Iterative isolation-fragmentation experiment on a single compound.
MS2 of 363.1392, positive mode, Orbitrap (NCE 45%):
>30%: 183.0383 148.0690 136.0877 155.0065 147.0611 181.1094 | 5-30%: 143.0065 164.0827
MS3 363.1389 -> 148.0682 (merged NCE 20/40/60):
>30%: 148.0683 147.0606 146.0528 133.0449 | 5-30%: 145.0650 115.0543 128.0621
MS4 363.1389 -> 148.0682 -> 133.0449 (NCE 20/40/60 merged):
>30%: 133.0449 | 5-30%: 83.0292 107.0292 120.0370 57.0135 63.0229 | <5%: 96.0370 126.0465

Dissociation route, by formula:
C18H21ClFN4O+ -(C8H12ClN4O)-> C10H9F+ -(CH3)-> C9H6F+
Precursor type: [M+H]+. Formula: C18H20ClFN4O. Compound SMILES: Cc1nnc2n1CC(C(=O)NCC1(c3ccc(F)cc3Cl)CC1)CC2.
